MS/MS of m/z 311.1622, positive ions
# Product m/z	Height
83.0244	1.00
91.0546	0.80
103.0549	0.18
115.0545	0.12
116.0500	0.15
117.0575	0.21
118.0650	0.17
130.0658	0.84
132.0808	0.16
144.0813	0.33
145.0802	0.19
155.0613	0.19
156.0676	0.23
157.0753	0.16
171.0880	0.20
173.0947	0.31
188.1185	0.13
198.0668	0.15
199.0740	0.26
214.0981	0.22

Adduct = [M+H]+
Neutral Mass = 310.1542
Candidate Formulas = C18H21F3O (+1.5 ppm), C16H18N6O (+2.3 ppm), C12H24ClFN4O2 (-7.3 ppm); 33 CHNOPSFCl formulas within 10 ppm
Formula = C16H18N6O
Fragments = 214.0981 C12H12N3O+; 199.0740 C9H7N6+; 156.0676 C10H8N2+; 155.0613 C10H7N2+; 91.0546 C7H7+
Rdbe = 11
Smiles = Cc1ccccc1-c1cc(NC(=O)Nc2cnn(C)c2)n(C)n1
Instrument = Bruker timsTOF Pro 2
Collision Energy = 60 eV
Ccs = 180.2
